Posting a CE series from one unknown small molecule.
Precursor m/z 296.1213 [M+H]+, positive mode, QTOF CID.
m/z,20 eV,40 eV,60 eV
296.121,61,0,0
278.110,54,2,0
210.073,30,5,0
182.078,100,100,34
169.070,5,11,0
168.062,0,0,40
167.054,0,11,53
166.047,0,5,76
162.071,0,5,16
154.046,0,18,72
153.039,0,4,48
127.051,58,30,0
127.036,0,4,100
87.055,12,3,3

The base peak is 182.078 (C10H10F2N+) when the collision energy is low and 127.036 (C7H5F2+) when it is high.
fragments: 278.110 C14H14F2N3O+, 210.073 C11H10F2NO+, 182.078 C10H10F2N+, 169.070 C9H9F2N+, 168.062 C9H8F2N+, 167.054 C9H7F2N+, 166.047 C9H6F2N+, 162.071 C10H9FN+
formula: C14H15F2N3O2
smiles: O=C(CN1CCCc2cc(F)c(F)cc21)N1CCNC1=O
name: 1-[2-(6,7-difluoro-1,2,3,4-tetrahydroquinolin-1-yl)acetyl]imidazolidin-2-one
